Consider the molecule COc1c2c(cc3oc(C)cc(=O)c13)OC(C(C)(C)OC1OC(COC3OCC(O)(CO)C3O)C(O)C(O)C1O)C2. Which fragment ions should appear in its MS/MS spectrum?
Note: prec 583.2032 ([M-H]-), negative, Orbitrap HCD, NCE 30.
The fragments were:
>30%: 59.0132,89.0237,101.0237,149.0446,271.0964. 5-30%: 71.0132,131.0343,191.0560.
